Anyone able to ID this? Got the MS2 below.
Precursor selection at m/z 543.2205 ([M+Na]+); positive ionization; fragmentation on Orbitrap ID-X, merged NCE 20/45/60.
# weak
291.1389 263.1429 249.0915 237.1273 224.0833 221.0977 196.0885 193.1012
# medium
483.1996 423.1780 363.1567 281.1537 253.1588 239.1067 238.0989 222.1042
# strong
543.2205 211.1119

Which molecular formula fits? C27H36O10. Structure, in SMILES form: COC(=O)C1(C)C(OC(C)=O)CC(OC(C)=O)C2(C)c3c(O)cc(C(C)C)cc3C(O)C(OC(C)=O)C12.
